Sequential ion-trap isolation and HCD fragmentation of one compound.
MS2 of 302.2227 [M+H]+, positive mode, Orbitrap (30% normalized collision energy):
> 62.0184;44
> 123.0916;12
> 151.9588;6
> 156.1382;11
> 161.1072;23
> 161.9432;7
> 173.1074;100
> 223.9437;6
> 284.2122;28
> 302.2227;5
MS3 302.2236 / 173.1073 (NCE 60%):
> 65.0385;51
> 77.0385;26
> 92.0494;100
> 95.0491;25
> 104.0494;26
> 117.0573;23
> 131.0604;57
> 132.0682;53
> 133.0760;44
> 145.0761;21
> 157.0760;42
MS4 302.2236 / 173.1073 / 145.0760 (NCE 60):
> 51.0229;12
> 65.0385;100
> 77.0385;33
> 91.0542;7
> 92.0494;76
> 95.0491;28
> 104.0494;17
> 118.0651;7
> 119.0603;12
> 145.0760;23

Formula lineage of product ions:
C18H28N3O+, minus C7H15NO gives C11H13N2+, minus C2H4 gives C9H9N2+
Write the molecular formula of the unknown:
C18H27N3O
In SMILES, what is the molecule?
CCCn1c(CNCC2(O)CCCCC2)nc2ccccc21
